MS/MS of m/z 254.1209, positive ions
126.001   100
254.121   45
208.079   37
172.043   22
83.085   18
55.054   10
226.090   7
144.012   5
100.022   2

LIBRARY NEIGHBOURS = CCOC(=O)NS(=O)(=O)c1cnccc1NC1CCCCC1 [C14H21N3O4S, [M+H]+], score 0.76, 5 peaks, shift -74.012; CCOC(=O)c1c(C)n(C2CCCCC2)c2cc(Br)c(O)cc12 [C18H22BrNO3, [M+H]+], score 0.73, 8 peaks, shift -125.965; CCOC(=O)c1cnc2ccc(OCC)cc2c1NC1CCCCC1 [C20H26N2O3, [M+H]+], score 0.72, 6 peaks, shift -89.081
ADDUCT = [M+H]+
NEUTRAL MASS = 253.1136
FORMULA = C13H19NO2S
PRECURSOR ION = C13H20NO2S+
GROUPS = ester; thiophene
SMILES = CCOC(=O)c1c(C2CCCCC2)csc1N
INSTRUMENT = Orbitrap ID-X
COLLISION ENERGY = NCE 30
